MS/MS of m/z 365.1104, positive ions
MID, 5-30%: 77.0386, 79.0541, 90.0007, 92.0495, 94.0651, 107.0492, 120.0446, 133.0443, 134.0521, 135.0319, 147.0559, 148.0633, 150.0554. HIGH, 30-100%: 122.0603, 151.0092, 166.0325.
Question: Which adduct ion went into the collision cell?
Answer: [M+H]+
Question: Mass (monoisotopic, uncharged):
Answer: 364.1028
Question: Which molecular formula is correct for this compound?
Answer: C16H20N4O2S2
Question: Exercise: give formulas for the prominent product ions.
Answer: 122.0603 C7H8NO+; 120.0446 C7H6NO+; 94.0651 C6H8N+; 92.0495 C6H6N+; 77.0386 C6H5+
Question: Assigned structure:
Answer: COc1ccccc1Nc1nnc(SCC(=O)NC2CCCC2)s1
Question: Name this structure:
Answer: N-cyclopentyl-2-({5-[(2-methoxyphenyl)amino]-1,3,4-thiadiazol-2-yl}sulfanyl)acetamide
Question: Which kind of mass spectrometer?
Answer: Bruker timsTOF Pro 2
Question: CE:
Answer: 60 eV
Question: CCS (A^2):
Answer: 192.3
